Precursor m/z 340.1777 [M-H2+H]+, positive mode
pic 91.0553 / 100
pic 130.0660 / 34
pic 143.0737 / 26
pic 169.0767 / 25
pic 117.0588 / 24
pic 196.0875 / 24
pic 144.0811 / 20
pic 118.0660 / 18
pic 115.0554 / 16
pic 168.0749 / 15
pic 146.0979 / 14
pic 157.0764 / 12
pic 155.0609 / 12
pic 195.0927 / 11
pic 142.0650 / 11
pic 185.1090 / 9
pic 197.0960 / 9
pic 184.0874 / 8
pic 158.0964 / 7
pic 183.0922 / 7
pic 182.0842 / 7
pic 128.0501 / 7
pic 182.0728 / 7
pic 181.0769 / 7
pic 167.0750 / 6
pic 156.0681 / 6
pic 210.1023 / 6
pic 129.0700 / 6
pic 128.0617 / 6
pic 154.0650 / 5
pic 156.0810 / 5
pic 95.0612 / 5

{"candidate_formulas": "C18H23N5O2 (+2.6 ppm), C14H28FNO7 (+3.2 ppm), C10H27N7O4S (+4.5 ppm), C10H28ClN9S (-4.7 ppm); 32 CHNOPSFCl formulas within 10 ppm", "formula": "C18H23N5O2", "smiles": "CCc1c(NCc2nc(CCOC)no2)cnn1-c1ccccc1C", "name": "5-ethyl-N-{[3-(2-methoxyethyl)-1,2,4-oxadiazol-5-yl]methyl}-1-(2-methylphenyl)-1H-pyrazol-4-amine", "instrument": "Bruker timsTOF Pro 2", "collision_energy": "60 eV"}
